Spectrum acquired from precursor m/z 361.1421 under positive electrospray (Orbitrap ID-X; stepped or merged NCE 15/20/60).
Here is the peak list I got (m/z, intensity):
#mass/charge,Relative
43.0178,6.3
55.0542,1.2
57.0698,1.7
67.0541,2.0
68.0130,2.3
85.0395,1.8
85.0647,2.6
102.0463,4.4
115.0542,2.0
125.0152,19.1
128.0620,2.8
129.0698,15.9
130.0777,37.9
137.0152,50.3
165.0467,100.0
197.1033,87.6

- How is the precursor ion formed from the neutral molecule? [M+H]+
- Computed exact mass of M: 360.1353
- Key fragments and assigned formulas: 197.1033 C8H13N4O2+, 165.0467 C10H10Cl+, 137.0152 C8H6Cl+, 130.0777 C10H10+, 125.0152 C7H6Cl+
- Which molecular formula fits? C18H21ClN4O2
- rdbe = 10
- Structure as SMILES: CC1(Cn2cc(C(=O)NC3(c4ccc(Cl)cc4)CCC3)nn2)COC1
